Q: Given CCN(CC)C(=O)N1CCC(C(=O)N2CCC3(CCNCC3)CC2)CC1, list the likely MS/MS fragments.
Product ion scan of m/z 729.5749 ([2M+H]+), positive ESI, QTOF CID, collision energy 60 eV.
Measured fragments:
[
[181.135,101] = C10H17N2O+
[249.196,88] = C15H25N2O+
[292.202,1000] = C16H26N3O2+
[293.223,23] = C17H29N2O2+
[365.292,106] = C20H37N4O2+
]
CCS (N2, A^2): 293.0
